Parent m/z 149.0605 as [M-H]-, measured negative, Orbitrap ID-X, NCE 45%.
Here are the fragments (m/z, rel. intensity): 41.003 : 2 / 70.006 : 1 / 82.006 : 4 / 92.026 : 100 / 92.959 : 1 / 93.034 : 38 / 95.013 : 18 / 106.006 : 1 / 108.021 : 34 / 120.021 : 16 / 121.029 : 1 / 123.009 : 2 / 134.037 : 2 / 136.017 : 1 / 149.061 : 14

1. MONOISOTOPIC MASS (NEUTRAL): 150.0681
2. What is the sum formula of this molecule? C9H10O2
3. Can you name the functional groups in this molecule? ketone; phenol; benzene ring
4. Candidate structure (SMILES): CCC(=O)c1ccc(O)cc1
5. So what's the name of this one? 4'-Hydroxypropiophenone
